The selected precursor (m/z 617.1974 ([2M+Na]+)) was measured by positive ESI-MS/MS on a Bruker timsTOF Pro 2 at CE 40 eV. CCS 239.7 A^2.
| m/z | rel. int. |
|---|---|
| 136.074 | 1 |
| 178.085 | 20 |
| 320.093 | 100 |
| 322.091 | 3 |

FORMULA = C14H19NO4S
FRAGMENTS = 320.093 C14H19NNaO4S+, 178.085 C8H13NNaO2+
SMILES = Cc1ccc(C(=O)N(CCC(=O)O)CC2CCCO2)s1
